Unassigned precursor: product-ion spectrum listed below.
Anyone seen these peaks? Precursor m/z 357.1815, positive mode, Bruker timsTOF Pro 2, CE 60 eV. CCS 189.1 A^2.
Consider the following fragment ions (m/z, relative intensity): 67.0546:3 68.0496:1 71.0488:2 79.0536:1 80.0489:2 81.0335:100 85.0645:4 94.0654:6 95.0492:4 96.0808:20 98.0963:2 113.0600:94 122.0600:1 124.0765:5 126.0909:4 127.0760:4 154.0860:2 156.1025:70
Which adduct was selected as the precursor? [M+H]+
Which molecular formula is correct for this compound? C20H24N2O4
Suggested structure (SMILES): COC(=O)C1CCN(CC(=O)N(Cc2ccco2)c2ccccc2)CC1
